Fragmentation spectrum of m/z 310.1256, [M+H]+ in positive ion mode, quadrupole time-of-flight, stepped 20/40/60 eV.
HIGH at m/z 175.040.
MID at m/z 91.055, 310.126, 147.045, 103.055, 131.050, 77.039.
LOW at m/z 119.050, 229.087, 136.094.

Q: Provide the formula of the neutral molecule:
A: C16H17F2NO3
Q: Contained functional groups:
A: carboxylic acid; tertiary amine; benzene ring; furan
Q: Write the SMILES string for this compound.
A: C(F)(F)CN(Cc1c(C(=O)O)oc2ccccc12)C1CCC1
